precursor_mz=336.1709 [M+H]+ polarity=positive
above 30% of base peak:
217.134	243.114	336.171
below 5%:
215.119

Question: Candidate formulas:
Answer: C20H21N3O2 (+0.7 ppm), C14H27Cl2N5 (-2.2 ppm), C15H22ClN7 (+3.3 ppm); 37 CHNOPSFCl formulas within 10 ppm
Question: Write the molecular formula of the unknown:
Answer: C20H21N3O2
Question: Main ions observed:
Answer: 243.114 C14H15N2O2+, 217.134 C13H17N2O+
Question: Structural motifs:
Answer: amide; tertiary amine; benzene ring; piperidine
Question: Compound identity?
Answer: 1-[(1,3-benzoxazol-2-yl)methyl]-N-phenylpiperidine-4-carboxamide
Question: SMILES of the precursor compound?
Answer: O=C(Nc1ccccc1)C1CCN(Cc2nc3ccccc3o2)CC1
Question: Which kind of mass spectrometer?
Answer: Bruker timsTOF Pro 2
Question: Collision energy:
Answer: 20 eV
Question: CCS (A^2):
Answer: 186.4
